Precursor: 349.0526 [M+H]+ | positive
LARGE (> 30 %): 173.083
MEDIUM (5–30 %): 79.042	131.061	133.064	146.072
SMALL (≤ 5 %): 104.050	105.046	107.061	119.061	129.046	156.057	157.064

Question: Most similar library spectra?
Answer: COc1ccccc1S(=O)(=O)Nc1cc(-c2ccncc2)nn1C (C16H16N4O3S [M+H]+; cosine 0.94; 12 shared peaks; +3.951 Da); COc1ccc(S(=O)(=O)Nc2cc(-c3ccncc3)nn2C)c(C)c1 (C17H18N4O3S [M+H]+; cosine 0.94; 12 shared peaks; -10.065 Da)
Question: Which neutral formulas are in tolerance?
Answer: C15H13ClN4O2S (+1.6 ppm), C13H9FN6O3S (+3.6 ppm), C10H21O7PS2 (-3.8 ppm); 134 CHNOPSFCl formulas within 10 ppm
Question: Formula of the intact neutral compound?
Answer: C15H13ClN4O2S
Question: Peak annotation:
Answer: 129.046 C8H5N2+, 79.042 C5H5N+
Question: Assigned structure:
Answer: c1cc(-c2cc(NS(=O)(=O)c3ccc(Cl)cc3)n(C)n2)ccn1
Question: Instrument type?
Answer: Bruker timsTOF Pro 2
Question: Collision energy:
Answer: 60 eV
Question: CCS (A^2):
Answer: 184.4
